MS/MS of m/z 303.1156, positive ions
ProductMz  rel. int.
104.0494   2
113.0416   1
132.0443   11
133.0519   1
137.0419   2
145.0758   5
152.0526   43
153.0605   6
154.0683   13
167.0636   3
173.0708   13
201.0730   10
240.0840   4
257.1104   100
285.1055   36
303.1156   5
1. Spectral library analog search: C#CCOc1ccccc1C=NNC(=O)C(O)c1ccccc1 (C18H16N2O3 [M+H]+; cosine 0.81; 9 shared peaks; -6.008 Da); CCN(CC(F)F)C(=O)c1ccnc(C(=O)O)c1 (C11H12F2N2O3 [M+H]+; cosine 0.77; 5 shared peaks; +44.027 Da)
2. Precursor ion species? [M+H]+
3. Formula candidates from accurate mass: C14H20FO4P (0.0 ppm), C16H18N2O2S (-1.9 ppm), C11H21F2O5P (-3.8 ppm); 24 CHNOPSFCl formulas within 5 ppm
4. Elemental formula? C16H18N2O2S
5. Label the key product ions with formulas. 285.1055 C16H17N2OS+, 257.1104 C15H17N2S+, 173.0708 C10H9N2O+, 154.0683 C8H12NS+, 152.0526 C8H10NS+
6. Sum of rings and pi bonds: 9
7. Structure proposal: CCc1ccc(C(C)=NNC(=O)C(O)c2ccccc2)s1
8. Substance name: N'-[1-(5-ethyl-2-thienyl)ethylidene]-2-hydroxy-2-phenylacetohydrazide
9. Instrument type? Orbitrap ID-X
10. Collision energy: 20% (normalized)
